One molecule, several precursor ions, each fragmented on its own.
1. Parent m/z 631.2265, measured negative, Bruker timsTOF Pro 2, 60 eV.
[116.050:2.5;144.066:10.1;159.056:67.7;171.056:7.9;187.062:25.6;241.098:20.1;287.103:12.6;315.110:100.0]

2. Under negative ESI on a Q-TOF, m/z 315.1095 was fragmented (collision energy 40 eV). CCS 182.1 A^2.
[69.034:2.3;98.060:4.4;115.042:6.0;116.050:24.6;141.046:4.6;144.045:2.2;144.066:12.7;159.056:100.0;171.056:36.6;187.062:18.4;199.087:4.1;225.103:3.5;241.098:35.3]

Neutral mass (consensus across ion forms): 316.1169 from 631.2265 as [2M-H]-, 316.1168 from 315.1095 as [M-H]-
Give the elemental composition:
C15H16N4O4
Identify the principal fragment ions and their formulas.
from the [M-H]- precursor, 187.062 C9H7N4O-; 144.066 C6H10NO3-; 116.050 C8H6N-; 115.042 C5H7O3-; 98.060 C5H8NO-
Write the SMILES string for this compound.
O=C(c1ccc(-n2ccnn2)cc1)N1CCC(O)(C(=O)O)CC1
